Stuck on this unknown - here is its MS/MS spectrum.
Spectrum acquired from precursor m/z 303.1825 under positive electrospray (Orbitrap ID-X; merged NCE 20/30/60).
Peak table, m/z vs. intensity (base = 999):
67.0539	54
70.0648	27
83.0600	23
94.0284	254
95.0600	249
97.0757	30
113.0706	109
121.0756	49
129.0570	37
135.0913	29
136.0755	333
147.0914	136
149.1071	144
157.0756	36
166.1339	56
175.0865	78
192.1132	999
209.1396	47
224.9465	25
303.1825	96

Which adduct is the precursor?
[M+H]+
Monoisotopic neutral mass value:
302.1743
Elemental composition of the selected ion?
C16H23N4O2+
Can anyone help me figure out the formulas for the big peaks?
192.1132 C10H14N3O+, 175.0865 C10H11N2O+, 149.1071 C9H13N2+, 147.0914 C9H11N2+, 136.0755 C8H10NO+, 113.0706 C5H9N2O+, 95.0600 C5H7N2+, 94.0284 C5H4NO+
The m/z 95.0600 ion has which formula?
C5H7N2+
m/z 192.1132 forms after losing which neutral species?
C6H9NO
Based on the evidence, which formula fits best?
C16H22N4O2
How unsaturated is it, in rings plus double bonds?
8
Functional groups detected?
urea; piperidine; furan; pyrazole
Structure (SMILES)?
n1[nH]c(C)cc1C1CCCN(C(=O)NCCc2ccco2)C1
